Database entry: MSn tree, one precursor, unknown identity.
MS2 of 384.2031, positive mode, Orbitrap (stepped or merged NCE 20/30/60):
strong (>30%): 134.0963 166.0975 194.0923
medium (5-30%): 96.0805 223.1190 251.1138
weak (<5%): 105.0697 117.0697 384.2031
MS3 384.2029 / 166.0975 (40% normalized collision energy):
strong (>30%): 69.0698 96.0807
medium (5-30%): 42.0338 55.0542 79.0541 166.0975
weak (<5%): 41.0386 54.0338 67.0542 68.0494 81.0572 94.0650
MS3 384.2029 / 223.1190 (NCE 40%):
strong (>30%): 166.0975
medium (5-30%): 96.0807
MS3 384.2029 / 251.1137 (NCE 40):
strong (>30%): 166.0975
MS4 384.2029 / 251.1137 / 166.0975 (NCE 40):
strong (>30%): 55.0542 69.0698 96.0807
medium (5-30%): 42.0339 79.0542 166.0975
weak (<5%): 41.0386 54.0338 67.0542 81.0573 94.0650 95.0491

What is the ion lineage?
C20H26N5O3+, minus C12H14N2O2 gives C8H12N3O+
C20H26N5O3+, minus C10H11NO gives C10H15N4O2+
C20H26N5O3+, minus C9H11N gives C11H15N4O3+, minus C3H3NO2 gives C8H12N3O+
1. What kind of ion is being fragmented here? [M+H]+
2. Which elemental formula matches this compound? C20H25N5O3
3. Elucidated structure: C(NC(=O)Cn1nc2n(c1=O)CCCCC2)C(=O)N1CCc2ccccc2C1
